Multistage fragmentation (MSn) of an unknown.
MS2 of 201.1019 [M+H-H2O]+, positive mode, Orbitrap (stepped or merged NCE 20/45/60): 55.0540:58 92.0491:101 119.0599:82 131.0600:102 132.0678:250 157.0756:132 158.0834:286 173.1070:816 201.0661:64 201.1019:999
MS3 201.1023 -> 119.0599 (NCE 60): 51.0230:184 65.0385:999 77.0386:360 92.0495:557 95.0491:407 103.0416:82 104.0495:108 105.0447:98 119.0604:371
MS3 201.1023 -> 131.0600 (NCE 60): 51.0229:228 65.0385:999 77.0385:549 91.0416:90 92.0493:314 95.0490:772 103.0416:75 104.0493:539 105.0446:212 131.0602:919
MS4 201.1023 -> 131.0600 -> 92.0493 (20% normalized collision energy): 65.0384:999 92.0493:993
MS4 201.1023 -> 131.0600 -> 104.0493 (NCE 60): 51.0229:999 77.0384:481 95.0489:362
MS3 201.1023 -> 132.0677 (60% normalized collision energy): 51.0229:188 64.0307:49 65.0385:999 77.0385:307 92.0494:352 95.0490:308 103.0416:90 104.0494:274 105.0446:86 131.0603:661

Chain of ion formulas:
C12H13N2O+ -(C5H6O)-> C7H7N2+
C12H13N2O+ -(C4H6O)-> C8H7N2+ -(C2HN)-> C6H6N+
C12H13N2O+ -(C4H6O)-> C8H7N2+ -(CHN)-> C7H6N+
C12H13N2O+ -(C4H5O)-> C8H8N2+
Formula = C12H14N2O2
Smiles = c1cccc2nc(CC(C)(C)C(=O)O)[nH]c12
